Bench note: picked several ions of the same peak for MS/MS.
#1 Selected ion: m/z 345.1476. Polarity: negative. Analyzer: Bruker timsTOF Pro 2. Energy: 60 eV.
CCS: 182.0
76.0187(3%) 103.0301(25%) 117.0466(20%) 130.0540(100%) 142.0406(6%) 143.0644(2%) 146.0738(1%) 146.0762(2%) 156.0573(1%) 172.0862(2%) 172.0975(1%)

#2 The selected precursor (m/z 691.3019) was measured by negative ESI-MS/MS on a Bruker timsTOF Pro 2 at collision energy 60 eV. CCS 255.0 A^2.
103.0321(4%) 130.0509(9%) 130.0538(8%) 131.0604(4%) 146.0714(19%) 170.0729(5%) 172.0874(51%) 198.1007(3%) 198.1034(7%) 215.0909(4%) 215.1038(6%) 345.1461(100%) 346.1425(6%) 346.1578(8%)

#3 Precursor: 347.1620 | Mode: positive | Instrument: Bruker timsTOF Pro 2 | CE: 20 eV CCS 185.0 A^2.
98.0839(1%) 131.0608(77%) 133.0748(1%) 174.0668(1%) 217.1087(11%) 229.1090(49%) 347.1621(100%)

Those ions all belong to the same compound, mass 346.1549 from 345.1476 as [M-H]-; 346.1546 from 691.3019 as [2M-H]-; 346.1547 from 347.1620 as [M+H]+.
{"formula": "C19H18N6O", "fragments": "from the [M-H]- precursor, 142.0406 C8H4N3-; 130.0540 C8H6N2-; 117.0466 C7H5N2-; 103.0301 C6H3N2-", "smiles": "N#Cc1ccc(C(=O)N2CCN(Cc3nc4ccccc4[nH]3)CC2)nc1"}
